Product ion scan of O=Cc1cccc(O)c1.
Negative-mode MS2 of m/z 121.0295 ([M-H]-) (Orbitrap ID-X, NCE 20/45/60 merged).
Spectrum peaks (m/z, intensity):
ions <- data.frame(m_z = c(65.039, 92.026, 93.034, 121.029),
  ab = c(4.0, 6.0, 18.5, 100.0))
